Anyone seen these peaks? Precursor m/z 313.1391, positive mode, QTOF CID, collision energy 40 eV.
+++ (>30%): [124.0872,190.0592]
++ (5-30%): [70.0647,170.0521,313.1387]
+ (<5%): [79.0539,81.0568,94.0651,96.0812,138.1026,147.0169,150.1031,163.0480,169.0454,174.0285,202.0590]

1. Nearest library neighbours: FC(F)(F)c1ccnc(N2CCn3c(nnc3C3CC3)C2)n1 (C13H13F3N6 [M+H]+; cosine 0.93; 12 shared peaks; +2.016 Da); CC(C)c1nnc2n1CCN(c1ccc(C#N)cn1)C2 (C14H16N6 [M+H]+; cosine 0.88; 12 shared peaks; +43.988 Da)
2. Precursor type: [M+H]+
3. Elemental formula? C13H15F3N6
4. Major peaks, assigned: 202.0590 C8H7F3N3+; 190.0592 C7H7F3N3+; 170.0521 C7H6F2N3+; 150.1031 C8H12N3+; 124.0872 C6H10N3+
5. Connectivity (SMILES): CC(C)c1nnc2n1CCN(c1nccc(C(F)(F)F)n1)C2
